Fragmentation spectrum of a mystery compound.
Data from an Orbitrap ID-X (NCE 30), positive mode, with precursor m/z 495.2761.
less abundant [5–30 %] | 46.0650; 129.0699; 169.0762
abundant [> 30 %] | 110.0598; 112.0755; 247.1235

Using [M+H]+, the arithmetic 495.2761 - 1.0073 gives 494.2688 Da for M.
We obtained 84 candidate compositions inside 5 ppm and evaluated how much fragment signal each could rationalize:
C28H35FN4O3 -1.0 ppm, 100%
C22H36FN8O2P +1.1 ppm, 100%
C31H34N4O2 +1.3 ppm, 100%
C29H39N2O3P -2.0 ppm, 100%
C30H39ClN2O2 -2.4 ppm, 100%
Parsimony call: C31H34N4O2 (+1.3 ppm, RDBE 17) beats C28H35FN4O3, which covers the fragments equally but needs more heteroatom kinds.
Observed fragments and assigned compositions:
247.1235 C17H15N2+, loss of C14H20N2O2
169.0762 C11H9N2+, loss of C20H26N2O2
129.0699 C10H9+, loss of C21H26N4O2
112.0755 C6H10NO+, loss of C25H25N3O
110.0598 C6H8NO+, loss of C25H27N3O
46.0650 C2H8N+, loss of C29H27N3O2
Annotation: c12cn[nH]c1ccc(C(=C(CC)c1ccccc1)c1ccc(OCCNCC=CC(=O)N(C)C)cc1)c2, C31H34N4O2
